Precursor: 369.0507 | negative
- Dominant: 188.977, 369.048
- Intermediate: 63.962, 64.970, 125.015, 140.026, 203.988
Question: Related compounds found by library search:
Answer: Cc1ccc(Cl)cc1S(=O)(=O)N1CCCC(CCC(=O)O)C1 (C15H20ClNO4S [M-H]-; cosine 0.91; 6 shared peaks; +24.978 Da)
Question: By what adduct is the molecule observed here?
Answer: [M-H]-
Question: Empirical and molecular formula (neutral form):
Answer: C16H19ClN2O2S2
Question: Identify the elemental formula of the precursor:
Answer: C16H18ClN2O2S2-
Question: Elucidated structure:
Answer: c1(S(=O)(=O)NC2CCN(Cc3ccsc3)C2)cc(Cl)ccc1C
Question: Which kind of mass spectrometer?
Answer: Orbitrap ID-X
Question: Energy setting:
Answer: merged NCE 20/45/60
